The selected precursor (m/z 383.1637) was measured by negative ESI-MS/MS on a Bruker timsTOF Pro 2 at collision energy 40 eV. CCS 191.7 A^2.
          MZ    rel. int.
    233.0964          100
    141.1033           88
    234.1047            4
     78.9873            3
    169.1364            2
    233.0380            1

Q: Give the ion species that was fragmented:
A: [M+HCOO]-
Q: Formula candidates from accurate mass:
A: C17H26N2O3S (-2.7 ppm), C15H20F2N6O (-3.5 ppm), C17H23FN2O4 (+3.9 ppm), C17H23F5O (-4.2 ppm), C15H31O4PS (-7.6 ppm); 44 CHNOPSFCl formulas within 10 ppm
Q: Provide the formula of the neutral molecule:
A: C17H26N2O3S
Q: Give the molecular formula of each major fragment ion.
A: 234.1047 C9H18N2O3S-; 233.0964 C9H17N2O3S-; 141.1033 C7H13N2O-
Q: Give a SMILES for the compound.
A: O=C(NCCS(=O)(=O)CCc1ccccc1)N1CCCCCC1
